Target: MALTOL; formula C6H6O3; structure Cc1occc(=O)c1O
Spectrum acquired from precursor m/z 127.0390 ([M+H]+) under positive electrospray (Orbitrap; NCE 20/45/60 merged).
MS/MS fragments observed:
127.0385 (100) [C6H7O3+] 43.0178 (17) 53.0385 (13) [C4H5+] 67.0165 (7) 109.0281 (5) [C6H5O2+] 55.0177 (3) 50.0138 (3)
